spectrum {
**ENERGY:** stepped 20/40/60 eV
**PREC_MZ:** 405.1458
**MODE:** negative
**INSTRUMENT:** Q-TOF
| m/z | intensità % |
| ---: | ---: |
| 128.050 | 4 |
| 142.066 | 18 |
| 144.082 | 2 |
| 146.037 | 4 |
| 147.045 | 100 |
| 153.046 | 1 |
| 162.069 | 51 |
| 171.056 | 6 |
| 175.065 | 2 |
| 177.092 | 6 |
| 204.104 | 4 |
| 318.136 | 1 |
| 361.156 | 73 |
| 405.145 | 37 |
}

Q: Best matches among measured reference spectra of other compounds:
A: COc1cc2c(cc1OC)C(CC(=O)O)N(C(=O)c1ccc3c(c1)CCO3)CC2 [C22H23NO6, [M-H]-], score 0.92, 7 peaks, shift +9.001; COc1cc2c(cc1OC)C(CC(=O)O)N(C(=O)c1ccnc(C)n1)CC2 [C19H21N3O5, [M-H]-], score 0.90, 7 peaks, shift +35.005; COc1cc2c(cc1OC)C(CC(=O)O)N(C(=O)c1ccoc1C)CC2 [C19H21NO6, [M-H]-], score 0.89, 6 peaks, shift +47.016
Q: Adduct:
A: [M-H]-
Q: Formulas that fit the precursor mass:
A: C23H22N2O5 (+0.5 ppm), C15H27ClN6O3S (-5.7 ppm), C11H28FN6O5PS (-8.1 ppm); 159 CHNOPSFCl formulas within 10 ppm
Q: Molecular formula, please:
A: C23H22N2O5
Q: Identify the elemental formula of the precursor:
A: C23H21N2O5-
Q: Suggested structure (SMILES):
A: c1cccc2ccc(C(=O)N3CCc4cc(OC)c(OC)cc4C3CC(=O)O)nc12
